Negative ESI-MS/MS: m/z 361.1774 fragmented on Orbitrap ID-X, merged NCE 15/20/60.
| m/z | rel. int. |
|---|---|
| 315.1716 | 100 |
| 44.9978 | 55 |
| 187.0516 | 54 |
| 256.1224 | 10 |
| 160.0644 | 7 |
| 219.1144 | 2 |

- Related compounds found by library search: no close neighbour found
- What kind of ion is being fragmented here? [M+HCOO]-
- Candidate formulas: C18H24N2O3 (+1.6 ppm), C15H25FN2O4 (-2.0 ppm), C8H22F2N8O3 (+2.9 ppm), C16H29O4P (-3.6 ppm), C12H25N6O2P (+4.9 ppm); 15 CHNOPSFCl formulas within 5 ppm
- Give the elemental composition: C18H24N2O3
- Neutral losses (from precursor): CH2O2 (formic acid from the adduct) to 315.1716
- Identify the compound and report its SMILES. COCCN1C(=O)CCc2cc(NC(=O)C3CCCC3)ccc21
- Common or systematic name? N-[1-(2-METHOXYETHYL)-2-OXO-1,2,3,4-TETRAHYDROQUINOLIN-6-YL]CYCLOPENTANECARBOXAMIDE
